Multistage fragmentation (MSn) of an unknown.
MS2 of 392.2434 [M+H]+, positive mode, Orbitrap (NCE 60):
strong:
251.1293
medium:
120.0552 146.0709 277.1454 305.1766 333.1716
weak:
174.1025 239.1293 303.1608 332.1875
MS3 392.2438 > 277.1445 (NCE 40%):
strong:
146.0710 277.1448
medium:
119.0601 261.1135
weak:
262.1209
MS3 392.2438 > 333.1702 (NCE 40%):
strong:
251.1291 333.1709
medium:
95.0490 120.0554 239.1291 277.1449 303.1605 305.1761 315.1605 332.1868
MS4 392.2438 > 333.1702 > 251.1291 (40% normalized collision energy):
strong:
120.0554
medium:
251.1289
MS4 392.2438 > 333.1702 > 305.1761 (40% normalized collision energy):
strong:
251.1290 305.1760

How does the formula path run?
C23H30N5O+ -(C6H13NO)-> C17H17N4+
C23H30N5O+ -(C3H9N)-> C20H21N4O+ -(C5H6O)-> C15H15N4+
C23H30N5O+ -(C3H9N)-> C20H21N4O+ -(CO)-> C19H21N4+
- Assigned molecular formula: C23H29N5O
- Propose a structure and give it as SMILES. Cc1ccc(-c2cc3c(N4CCC(C(=O)NC(C)C)CC4)nccn3n2)c(C)c1
- Library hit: 1-[2-(2,4-DIMETHYLPHENYL)PYRAZOLO[1,5-A]PYRAZIN-4-YL]-N-(PROPAN-2-YL)PIPERIDINE-4-CARBOXAMIDE
